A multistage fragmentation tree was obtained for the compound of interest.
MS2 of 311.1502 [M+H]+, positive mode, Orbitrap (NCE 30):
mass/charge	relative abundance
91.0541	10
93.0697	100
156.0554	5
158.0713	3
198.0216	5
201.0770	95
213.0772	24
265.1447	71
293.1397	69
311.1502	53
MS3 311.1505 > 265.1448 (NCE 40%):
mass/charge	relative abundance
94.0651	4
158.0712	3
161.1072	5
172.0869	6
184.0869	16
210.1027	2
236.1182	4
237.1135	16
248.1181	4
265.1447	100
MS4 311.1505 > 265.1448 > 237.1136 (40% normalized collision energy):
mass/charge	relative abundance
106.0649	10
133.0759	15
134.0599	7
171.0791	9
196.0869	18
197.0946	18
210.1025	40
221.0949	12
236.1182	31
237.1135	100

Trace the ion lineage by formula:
C17H19N4O2+ -(CH2O2)-> C16H17N4+ -(C2H4)-> C14H13N4+
Formula: C17H18N4O2
Smiles: O=C(c1ccnc(-c2ccccn2)n1)N1CCC2CCC(O)C21
